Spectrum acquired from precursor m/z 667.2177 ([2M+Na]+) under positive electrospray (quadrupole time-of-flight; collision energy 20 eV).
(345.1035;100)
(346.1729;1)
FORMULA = C19H18N2OS
PRECURSOR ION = C38H36N4NaO2S2+
FRAGMENTS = 345.1035 C19H18N2NaOS+
RDBE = 12
